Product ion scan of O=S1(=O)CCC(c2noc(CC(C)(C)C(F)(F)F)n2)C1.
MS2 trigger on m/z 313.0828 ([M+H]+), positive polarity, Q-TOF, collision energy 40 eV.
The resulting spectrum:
77.021,10 = C3H3F2+;
80.050,4;
85.045,100 = C5H6F+;
95.060,8 = C5H7N2+;
97.077,9 = C5H9N2+;
105.052,42 = C5H7F2+;
113.041,4;
119.016,15 = C4H7O2S+;
125.059,8;
135.056,7;
153.053,13;
155.062,15;
161.037,3 = C5H9N2O2S+;
207.094,4;
221.091,7;
313.085,25 = C11H16F3N2O3S+
Ion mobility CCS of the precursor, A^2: 159.7
